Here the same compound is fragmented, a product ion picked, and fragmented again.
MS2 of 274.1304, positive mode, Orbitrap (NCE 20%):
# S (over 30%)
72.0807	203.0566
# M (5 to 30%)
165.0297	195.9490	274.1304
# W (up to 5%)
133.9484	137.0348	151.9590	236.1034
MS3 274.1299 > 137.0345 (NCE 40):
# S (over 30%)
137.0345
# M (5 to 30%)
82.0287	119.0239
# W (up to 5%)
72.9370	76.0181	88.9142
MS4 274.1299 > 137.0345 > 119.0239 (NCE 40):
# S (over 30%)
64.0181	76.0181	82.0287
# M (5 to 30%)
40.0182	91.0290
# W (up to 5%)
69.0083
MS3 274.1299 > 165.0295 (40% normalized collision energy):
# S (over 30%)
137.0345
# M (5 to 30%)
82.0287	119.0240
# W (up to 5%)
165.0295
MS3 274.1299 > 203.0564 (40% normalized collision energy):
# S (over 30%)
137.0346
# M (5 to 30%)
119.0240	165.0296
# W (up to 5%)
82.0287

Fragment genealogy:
C13H16N5O2+ -(C4H9N)-> C9H7N4O2+
{"adduct": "[M+H]+", "formula": "C13H15N5O2", "smiles": "C1CCN(C(=O)Nc2ccc(-c3nc(C)no3)nc2)C1"}
